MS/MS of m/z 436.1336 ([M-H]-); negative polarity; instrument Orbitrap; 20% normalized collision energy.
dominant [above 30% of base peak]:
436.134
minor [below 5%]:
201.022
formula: C23H23N3O4S
groups: methoxy, aniline nitrogen, sulfonamide, benzene ring, pyridine, imidazole
smiles: COc1ccc(S(=O)(=O)Nc2cc(-c3cn4ccc(C)cc4n3)ccc2C)cc1OC
name: 3,4-DIMETHOXY-N-(2-METHYL-5-{7-METHYLIMIDAZO[1,2-A]PYRIDIN-2-YL}PHENYL)BENZENE-1-SULFONAMIDE
